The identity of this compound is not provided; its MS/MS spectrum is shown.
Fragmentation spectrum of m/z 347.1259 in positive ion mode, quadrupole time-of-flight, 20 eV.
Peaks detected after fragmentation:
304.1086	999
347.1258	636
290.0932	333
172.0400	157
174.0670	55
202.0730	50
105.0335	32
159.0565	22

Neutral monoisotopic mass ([M+H]+): 347.1259 - 1.0073 = 346.1186 Da
Within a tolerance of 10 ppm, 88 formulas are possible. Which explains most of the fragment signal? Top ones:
C13H17F3N6S -0.4 ppm, 100%
C12H20Cl2N8 -0.5 ppm, 100%
C15H15FN6O3 -1.0 ppm, 100%
C18H14N6O2 +2.3 ppm, 100%
Candidates C18H14N6O2 and C12H20Cl2N8 explain the spectrum equally; C18H14N6O2 is correct (+2.3 ppm, RDBE 15).
How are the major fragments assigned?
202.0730 C9H8N5O+, loss of C9H7NO
172.0400 C10H6NO2+, loss of C8H9N5
105.0335 C7H5O+, loss of C11H10N6O
Observed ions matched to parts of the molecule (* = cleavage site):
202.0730 *C(=O)Nc1cccc(-c2nnnn2C)c1
172.0400 *C(=O)c1cc(-c2ccccc2)on1
Hit: N-[3-(1-methyl-1H-1,2,3,4-tetrazol-5-yl)phenyl]-5-phenyl-1,2-oxazole-3-carboxamide, C18H14N6O2, Cn1nnnc1-c1cccc(NC(=O)c2cc(-c3ccccc3)on2)c1
